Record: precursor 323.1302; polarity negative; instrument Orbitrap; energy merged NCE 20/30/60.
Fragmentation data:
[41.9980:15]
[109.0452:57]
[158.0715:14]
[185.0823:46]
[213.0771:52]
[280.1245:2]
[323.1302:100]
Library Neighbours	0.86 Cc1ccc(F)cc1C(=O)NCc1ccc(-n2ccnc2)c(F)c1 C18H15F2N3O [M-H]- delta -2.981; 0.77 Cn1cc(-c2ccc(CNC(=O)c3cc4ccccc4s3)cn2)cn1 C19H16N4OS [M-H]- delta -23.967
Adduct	[M-H]-
Formula	C18H17FN4O
Smiles	Cn1nccc1-c1cncc(CNC(=O)Cc2ccc(F)cc2)c1
